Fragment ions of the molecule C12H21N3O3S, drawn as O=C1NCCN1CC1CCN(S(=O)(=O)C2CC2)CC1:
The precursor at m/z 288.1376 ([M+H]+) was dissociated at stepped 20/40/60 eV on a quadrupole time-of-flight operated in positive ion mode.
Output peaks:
Product m/z = 84.0819,87.0562,96.0817,98.0976,99.0562,134.0277,138.1288,167.1189,202.0903,288.1383
RA = 3.5,2.7,4.3,7.7,26.8,3.4,12.1,2.2,65.2,100.0
